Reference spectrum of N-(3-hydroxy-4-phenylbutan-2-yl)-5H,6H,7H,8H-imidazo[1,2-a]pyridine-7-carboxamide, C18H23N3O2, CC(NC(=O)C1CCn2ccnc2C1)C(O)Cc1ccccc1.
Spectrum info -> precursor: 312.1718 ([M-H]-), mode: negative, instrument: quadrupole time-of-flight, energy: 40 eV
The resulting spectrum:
# m/z, RelativeIntensity, ion
80.038, 38, C4H4N2-
91.055, 57, C7H7-
121.078, 43, C7H9N2-
122.061, 32, C7H8NO-
140.069, 10, C7H10NO2-
147.055, 100, C8H7N2O-
149.073, 15, C8H9N2O-
165.069, 10, 
172.074, 11, C11H10NO-
177.091, 11, C11H13O2-
192.114, 23, C10H14N3O-
202.099, 51, C11H12N3O-
220.109, 84, C11H14N3O2-
220.119, 18, C12H16N2O2-
Collision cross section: 180.2
